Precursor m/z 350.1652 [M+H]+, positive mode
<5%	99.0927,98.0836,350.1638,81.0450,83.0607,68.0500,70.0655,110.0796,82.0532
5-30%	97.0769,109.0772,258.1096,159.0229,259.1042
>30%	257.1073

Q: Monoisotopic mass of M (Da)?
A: 349.1572
Q: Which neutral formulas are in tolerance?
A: C17H29Cl2NO2 (+1.1 ppm), C16H29ClNO3P (+1.6 ppm), C16H23N5O2S (+1.9 ppm), C10H26Cl2FN7O (+5.5 ppm); 53 CHNOPSFCl formulas within 10 ppm
Q: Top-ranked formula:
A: C16H23N5O2S
Q: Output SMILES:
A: CCn1cc(S(=O)(=O)N2CCN(CCc3ccncc3)CC2)cn1
Q: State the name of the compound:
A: 1-[(1-ethyl-1H-pyrazol-4-yl)sulfonyl]-4-[2-(pyridin-4-yl)ethyl]piperazine
Q: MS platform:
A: Bruker timsTOF Pro 2
Q: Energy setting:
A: 20/40/60 eV combined
Q: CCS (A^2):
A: 180.6
